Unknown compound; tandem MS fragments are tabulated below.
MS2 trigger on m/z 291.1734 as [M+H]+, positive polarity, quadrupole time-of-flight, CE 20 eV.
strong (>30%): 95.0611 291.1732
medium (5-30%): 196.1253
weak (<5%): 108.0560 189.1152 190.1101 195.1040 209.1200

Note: [M+H]+ assumed; M = 291.1734 - 1.0073 = 290.1661 Da.
Candidate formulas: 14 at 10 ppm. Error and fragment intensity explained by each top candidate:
C13H26N2O3S -1.0 ppm, 97%
C14H19FN6 +2.1 ppm, 100%
C13H23FN2O4 +6.7 ppm, 97%
C9H22N8OS +8.3 ppm, 99%
The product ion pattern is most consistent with C14H19FN6 (mass error +2.1 ppm, RDBE 8).
Diagnostic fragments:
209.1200 C10H14FN4+, loss of C4H6N2
196.1253 C10H15FN3+, loss of C4H5N3
108.0560 C5H6N3+, loss of C9H14FN3
95.0611 C5H7N2+, loss of C9H13FN4
Here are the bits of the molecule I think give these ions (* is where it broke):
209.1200 *CN1CC(F)CC1CNc1ncccn1
196.1253 *CC1CC(F)CN1Cc1ccnn1C
108.0560 *CNc1ncccn1
95.0611 *Cc1ccnn1C
Solution: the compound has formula C14H19FN6 and SMILES Cn1nccc1CN1CC(F)CC1CNc1ncccn1.
